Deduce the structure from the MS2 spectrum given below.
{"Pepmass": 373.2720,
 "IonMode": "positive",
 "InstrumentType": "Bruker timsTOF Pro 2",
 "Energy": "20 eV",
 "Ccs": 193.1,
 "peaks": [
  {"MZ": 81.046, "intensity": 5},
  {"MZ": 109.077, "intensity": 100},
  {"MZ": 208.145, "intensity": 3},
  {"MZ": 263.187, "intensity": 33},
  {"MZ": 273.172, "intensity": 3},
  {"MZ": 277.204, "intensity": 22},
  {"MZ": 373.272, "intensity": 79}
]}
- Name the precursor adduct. [M+H]+
- Neutral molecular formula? C20H32N6O
- Which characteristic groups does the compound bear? amide; tertiary amine; pyrazole
- Connectivity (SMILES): CCC(C)n1nc(C(=O)N2CCCN(Cc3cnn(CC)c3)CC2)cc1C
